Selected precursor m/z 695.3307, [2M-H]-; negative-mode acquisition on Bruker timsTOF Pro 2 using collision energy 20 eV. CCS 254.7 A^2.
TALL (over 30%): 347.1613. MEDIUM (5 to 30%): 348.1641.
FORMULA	C18H24N2O5
FRAGMENTS	347.1613 C18H23N2O5-
